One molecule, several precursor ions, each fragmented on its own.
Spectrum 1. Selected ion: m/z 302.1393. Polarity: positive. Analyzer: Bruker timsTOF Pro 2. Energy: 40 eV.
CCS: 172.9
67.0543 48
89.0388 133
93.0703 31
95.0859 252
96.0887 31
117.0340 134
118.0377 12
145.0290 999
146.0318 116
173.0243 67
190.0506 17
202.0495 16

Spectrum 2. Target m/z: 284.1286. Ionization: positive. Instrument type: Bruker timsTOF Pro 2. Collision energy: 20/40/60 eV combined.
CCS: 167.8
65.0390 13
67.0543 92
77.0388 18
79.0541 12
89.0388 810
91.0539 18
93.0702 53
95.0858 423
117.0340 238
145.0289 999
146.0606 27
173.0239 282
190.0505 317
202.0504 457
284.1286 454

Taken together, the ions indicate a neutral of 301.1320 from 302.1393 as [M+H]+, 301.1319 from 284.1286 as [M+H-H2O]+.
{"formula": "C17H19NO4", "fragments": "from the [M+H]+ precursor, 173.0243 C10H5O3+, 145.0290 C9H5O2+, 117.0340 C8H5O+, 95.0859 C7H11+, 67.0543 C5H7+", "smiles": "O=C(NCC1CCCC(O)C1)c1cc2ccccc2c(=O)o1", "name": "N-[(3-hydroxycyclohexyl)methyl]-1-oxo-1H-isochromene-3-carboxamide"}
